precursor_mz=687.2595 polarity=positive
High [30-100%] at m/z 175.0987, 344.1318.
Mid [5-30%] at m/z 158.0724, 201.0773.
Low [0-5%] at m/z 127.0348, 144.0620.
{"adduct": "[2M+H]+", "neutral_mass": "343.1245", "formula": "C17H15F2N5O", "precursor_ion": "C34H31F4N10O2+", "smiles": "O=C(NCc1nc(-c2ccccc2)n[nH]1)NCc1cc(F)ccc1F", "instrument": "Bruker timsTOF Pro 2", "collision_energy": "stepped 20/40/60 eV", "ccs": "242.3"}
